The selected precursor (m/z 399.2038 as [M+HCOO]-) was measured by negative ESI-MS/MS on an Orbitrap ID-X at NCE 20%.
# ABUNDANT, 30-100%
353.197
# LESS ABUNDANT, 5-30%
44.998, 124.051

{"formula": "C20H26N4O2", "rdbe": "10", "groups": "amide; alcohol; tertiary amine; benzene ring; piperidine; pyrrolidine; pyrazole", "name": "1-(3-METHYL-1H-PYRAZOLE-5-CARBONYL)-4-PHENYL-3-(PYRROLIDIN-1-YL)PIPERIDIN-4-OL", "smiles": "c1c(C(=O)N2CCC(O)(c3ccccc3)C(N3CCCC3)C2)n[nH]c1C"}
